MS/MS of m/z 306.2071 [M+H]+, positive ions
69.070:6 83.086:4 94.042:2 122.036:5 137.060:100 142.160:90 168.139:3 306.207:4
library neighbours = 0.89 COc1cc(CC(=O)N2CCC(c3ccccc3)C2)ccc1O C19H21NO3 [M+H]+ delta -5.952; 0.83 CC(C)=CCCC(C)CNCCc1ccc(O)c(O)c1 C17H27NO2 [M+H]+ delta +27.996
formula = C18H27NO3
precursor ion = C18H28NO3+
fragments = 168.139 C10H18NO+; 142.160 C9H20N+; 137.060 C8H9O2+; 122.036 C7H6O2+; 83.086 C6H11+; 69.070 C5H9+
smiles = COc1ccc(CC(=O)N2CCCC(C(C)(C)C)C2)cc1O
instrument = Bruker timsTOF Pro 2
collision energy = 40 eV
ccs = 178.5
